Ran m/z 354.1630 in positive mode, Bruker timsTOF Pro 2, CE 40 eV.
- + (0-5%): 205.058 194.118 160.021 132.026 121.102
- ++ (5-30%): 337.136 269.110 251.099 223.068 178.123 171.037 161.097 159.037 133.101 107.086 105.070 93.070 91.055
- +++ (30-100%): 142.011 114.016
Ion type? [M+H]+. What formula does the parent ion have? C17H22F2N3O3+. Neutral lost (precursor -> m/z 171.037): C10H17NO2. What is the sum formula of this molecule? C17H21F2N3O3. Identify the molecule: (2R,3R)-2-{[1-(3,5-difluoropyridine-2-carbonyl)piperidin-4-yl]methyl}oxolane-3-carboxamide. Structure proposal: NC(=O)C1CCOC1CC1CCN(C(=O)c2ncc(F)cc2F)CC1.
